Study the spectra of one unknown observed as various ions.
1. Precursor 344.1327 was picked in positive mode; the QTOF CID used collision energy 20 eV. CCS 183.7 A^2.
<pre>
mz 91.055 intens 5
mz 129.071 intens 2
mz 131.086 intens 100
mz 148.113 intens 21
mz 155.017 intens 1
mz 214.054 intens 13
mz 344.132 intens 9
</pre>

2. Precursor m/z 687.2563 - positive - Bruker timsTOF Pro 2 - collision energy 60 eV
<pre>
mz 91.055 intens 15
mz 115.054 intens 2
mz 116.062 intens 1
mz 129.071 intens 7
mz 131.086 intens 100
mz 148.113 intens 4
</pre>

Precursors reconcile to 343.1254 from 344.1327 as [M+H]+; 343.1245 from 687.2563 as [2M+H]+.
1. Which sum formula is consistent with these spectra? C19H21NO3S
2. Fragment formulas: from the [2M+H]+ precursor, 148.113 C10H14N+, 131.086 C10H11+, 129.071 C10H9+, 91.055 C7H7+
3. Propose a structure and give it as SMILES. C(NC(=O)CS(=O)(=O)c1cccc(C)c1)(c1ccccc1)C1CC1
